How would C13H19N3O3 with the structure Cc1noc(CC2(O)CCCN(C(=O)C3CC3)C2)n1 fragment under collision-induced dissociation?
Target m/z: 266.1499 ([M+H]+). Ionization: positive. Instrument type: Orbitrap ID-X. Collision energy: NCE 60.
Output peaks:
{"ions": {"180.114": [3, "C9H14N3O+"], "124.076": [3, "C7H10NO+"], "122.061": [7, "C7H8NO+"], "111.092": [9, "C6H11N2+"], "96.081": [100, "C6H10N+"], "94.065": [3, "C6H8N+"], "82.065": [2, "C5H8N+"], "69.034": [39, "C4H5O+"], "41.039": [6, "C3H5+"]}}
